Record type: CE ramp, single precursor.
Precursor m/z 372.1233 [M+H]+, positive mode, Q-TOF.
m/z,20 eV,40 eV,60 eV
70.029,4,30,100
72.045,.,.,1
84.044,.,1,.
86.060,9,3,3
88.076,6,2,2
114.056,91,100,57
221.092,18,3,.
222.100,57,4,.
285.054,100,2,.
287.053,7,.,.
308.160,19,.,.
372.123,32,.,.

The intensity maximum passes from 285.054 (C11H13N2O5S+) at low energy to 70.029 (C3H4NO+) at high energy.
{"formula": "C15H21N3O6S", "smiles": "O=C(Oc1cccc(NS(=O)(=O)N2CCOCC2)c1)N1CCOCC1"}
